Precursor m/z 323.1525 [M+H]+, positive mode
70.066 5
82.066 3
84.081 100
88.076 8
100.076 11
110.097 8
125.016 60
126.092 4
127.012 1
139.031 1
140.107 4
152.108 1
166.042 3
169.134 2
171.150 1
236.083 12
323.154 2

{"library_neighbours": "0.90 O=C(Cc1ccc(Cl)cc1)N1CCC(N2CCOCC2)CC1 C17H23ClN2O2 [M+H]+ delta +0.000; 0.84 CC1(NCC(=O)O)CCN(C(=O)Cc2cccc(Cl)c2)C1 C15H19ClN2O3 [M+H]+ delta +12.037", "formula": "C17H23ClN2O2", "fragments": "236.083 C13H15ClNO+; 126.092 C7H12NO+; 125.016 C7H6Cl+; 110.097 C7H12N+; 100.076 C5H10NO+; 88.076 C4H10NO+; 84.081 C5H10N+; 70.066 C4H8N+", "smiles": "O=C(Cc1ccc(Cl)cc1)N1CCC(N2CCC(O)C2)CC1", "instrument": "Bruker timsTOF Pro 2", "collision_energy": "40 eV", "ccs": "170.6"}
